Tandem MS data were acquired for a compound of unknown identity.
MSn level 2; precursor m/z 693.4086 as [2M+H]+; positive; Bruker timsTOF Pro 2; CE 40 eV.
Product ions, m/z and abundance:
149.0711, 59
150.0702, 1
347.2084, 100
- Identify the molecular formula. C18H26N4O3
- Annotated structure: CN(C)c1ccc(C(=O)N2CCC(C3CCC(C(N)=O)O3)CC2)cn1
